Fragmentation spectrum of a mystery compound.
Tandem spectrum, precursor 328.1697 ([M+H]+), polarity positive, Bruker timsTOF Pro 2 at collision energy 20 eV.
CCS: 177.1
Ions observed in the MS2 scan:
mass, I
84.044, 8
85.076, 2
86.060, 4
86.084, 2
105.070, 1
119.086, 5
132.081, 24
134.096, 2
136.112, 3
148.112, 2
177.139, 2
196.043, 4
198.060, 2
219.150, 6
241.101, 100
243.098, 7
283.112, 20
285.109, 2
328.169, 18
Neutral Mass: 327.1617
Precursor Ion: C15H26N3O3S+
Fragments: 283.112 C13H19N2O3S+, 241.101 C11H17N2O2S+, 132.081 C9H10N+, 119.086 C9H11+, 84.044 C4H6NO+
Neutral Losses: C2H7N (dimethylamine or ethylamine) to 283.112; C4H9NO (morpholine) to 241.101
Formula: C15H25N3O3S
Rdbe: 5
Groups: tertiary amine; sulfonamide; benzene ring; morpholine
Smiles: Cc1ccc(C(CNS(=O)(=O)N2CCOCC2)N(C)C)cc1
